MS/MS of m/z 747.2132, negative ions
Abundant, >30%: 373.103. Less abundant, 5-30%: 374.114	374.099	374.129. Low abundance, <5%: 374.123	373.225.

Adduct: [2M-H]-
Neutral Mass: 374.1100
Formula: C19H19FN2O3S
Instrument: Bruker timsTOF Pro 2
Collision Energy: 20 eV
Ccs: 253.3
